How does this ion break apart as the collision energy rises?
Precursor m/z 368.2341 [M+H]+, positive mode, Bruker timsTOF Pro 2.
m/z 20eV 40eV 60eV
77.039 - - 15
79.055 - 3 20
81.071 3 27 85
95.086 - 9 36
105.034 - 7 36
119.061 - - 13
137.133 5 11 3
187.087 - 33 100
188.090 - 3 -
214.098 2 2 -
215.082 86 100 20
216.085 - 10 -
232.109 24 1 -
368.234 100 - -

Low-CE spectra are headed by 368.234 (C22H30N3O2+); high-CE spectra are headed by 187.087 (C11H11N2O+).
1. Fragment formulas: 232.109 C12H14N3O2+; 215.082 C12H11N2O2+; 187.087 C11H11N2O+; 137.133 C10H17+; 119.061 C7H7N2+; 95.086 C7H11+; 81.071 C6H9+; 79.055 C6H7+
2. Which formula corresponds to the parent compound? C22H29N3O2
3. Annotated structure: C1C2CCC(C)(C1NC(=O)CCCc1nnc(-c3ccccc3)o1)C2(C)C
